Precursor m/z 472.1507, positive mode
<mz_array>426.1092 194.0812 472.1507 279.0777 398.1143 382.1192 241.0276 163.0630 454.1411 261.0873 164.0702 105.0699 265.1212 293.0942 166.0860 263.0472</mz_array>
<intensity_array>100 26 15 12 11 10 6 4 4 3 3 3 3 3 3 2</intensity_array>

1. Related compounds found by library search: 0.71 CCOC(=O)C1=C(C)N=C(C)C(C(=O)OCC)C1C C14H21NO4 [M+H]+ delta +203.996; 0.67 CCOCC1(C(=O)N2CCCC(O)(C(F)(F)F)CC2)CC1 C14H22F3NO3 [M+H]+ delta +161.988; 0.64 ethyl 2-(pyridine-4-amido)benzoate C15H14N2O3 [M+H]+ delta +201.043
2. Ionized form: [M+H]+
3. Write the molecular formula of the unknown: C23H22FN3O7
4. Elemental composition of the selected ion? C23H23FN3O7+
5. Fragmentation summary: 426.1092 C21H17FN3O6+; 279.0777 C13H12FN2O4+; 194.0812 C10H12NO3+
6. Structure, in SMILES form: CCOC(=O)c1nn(-c2ccc(F)cc2)c(=O)cc1OCC(=O)Nc1ccc(OC)cc1OC
7. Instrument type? Orbitrap ID-X
8. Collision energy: 20% (normalized)
